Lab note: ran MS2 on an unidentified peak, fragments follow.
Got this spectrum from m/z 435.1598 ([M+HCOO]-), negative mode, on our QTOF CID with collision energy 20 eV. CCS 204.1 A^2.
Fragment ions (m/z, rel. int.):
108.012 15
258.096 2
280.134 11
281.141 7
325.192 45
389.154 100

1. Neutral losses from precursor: CH2O2 (formic acid from the adduct) to 389.154
2. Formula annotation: C20H26N2O4S
3. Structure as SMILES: Cc1cccc(C2(NC(=O)c3cc(S(=O)(=O)N(C)C)oc3C)CCCC2)c1
